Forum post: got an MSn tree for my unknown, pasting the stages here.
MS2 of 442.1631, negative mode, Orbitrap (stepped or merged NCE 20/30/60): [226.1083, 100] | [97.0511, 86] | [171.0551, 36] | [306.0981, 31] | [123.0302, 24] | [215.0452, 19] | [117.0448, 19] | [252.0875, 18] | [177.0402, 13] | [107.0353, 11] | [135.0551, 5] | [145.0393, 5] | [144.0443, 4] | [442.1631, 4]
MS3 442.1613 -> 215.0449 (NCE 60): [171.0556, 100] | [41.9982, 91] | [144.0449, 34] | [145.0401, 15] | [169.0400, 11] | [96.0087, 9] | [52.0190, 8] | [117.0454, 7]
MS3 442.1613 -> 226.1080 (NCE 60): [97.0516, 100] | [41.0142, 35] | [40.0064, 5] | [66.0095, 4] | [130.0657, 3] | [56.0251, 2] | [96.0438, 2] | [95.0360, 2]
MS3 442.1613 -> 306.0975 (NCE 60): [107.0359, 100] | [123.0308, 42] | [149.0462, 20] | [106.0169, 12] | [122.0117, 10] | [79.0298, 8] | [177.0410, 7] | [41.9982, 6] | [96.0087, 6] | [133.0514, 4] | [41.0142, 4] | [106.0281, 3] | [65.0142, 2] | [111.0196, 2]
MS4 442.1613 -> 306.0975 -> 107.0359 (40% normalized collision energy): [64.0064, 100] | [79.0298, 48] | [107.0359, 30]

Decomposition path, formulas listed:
C23H20N7O3- -(C14H15N2O)-> C9H5N5O2-
C23H20N7O3- -(C7H8N2O)-> C16H12N5O2- -(C12H9NO2)-> C4H3N4-
Give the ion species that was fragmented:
[M-H]-
Provide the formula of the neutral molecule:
C23H21N7O3
Assigned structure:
O=C(CC1NC(=O)c2ccccc2NC1=O)Nc1n[nH]c(CCc2c[nH]c3ccccc23)n1
